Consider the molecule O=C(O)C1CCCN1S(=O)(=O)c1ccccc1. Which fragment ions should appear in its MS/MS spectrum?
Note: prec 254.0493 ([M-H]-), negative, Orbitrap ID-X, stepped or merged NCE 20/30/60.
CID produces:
Abundant (> 30 %):
141.001, 63.962
Less abundant (5–30 %):
254.049
Low abundance (≤ 5 %):
93.034
